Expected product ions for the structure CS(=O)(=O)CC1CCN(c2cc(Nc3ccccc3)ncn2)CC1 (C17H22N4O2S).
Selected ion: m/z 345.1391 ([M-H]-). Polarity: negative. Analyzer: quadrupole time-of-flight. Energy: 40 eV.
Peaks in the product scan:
- Big peaks (> 30 %): 78.9863, 197.0844, 265.1444
- Mid-size peaks (5–30 %): 63.9623
- Small peaks (≤ 5 %): 195.0680, 195.0707, 237.1161, 251.1288
